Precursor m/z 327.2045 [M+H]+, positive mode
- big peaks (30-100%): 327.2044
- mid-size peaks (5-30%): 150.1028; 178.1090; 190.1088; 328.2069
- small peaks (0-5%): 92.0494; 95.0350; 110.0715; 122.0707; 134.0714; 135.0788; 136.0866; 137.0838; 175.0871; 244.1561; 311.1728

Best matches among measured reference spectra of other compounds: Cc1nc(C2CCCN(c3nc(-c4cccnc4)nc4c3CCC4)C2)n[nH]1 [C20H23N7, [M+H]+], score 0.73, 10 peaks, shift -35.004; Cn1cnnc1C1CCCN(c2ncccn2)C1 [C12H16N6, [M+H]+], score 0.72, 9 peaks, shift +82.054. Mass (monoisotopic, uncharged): 326.1967. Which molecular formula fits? C16H22N8. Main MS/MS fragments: 311.1728 C15H19N8+, 190.1088 C9H12N5+, 178.1090 C8H12N5+, 150.1028 C8H12N3+, 134.0714 C7H8N3+. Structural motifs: piperidine, pyrimidine. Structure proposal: Cc1nc(C2CCCN(c3cc(C(C)C)nc4ncnn34)C2)n[nH]1. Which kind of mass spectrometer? Bruker timsTOF Pro 2. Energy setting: stepped 20/40/60 eV. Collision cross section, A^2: 176.8.
